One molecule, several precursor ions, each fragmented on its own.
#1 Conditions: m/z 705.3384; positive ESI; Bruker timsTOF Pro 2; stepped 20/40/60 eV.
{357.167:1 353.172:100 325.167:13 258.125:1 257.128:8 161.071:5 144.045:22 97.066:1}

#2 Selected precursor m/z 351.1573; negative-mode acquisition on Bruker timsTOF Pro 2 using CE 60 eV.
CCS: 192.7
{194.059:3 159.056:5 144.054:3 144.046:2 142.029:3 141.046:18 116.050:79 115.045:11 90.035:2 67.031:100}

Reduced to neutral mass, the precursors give 352.1656 from 705.3384 as [2M+H]+; 352.1646 from 351.1573 as [M-H]-.
{"formula": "C18H20N6O2", "fragments": "from the [M-H]- precursor, 159.056 C9H7N2O-, 142.029 C9H4NO-, 116.050 C8H6N-, 115.045 C8H5N-, 67.031 C3H3N2-", "smiles": "O=C(NC1CC(Cn2ccnc2)CC1O)c1ccc(-n2ccnn2)cc1", "name": "rac-N-[(1R,2R)-2-hydroxy-4-[(1H-imidazol-1-yl)methyl]cyclopentyl]-4-(1H-1,2,3-triazol-1-yl)benzamide"}
